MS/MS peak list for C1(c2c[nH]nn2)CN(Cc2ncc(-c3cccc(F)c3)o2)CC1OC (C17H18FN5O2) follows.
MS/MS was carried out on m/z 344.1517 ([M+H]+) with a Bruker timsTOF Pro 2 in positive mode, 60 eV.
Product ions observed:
big peaks, >30%: 101.0392, 121.0454, 121.0766
mid-size peaks, 5-30%: 80.0506, 92.0499, 94.0658, 123.0248, 181.1092
